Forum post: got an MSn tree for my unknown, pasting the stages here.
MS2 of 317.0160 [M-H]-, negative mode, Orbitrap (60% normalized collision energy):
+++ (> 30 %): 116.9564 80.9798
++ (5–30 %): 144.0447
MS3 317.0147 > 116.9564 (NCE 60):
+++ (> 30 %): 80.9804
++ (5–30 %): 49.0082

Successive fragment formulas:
C15H10ClN2O2S- -(C11H8N2O2)-> C4H2ClS-
- Elemental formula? C15H11ClN2O2S
- Give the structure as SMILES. O=C(NCc1cncc(-c2ccoc2)c1)c1ccc(Cl)s1
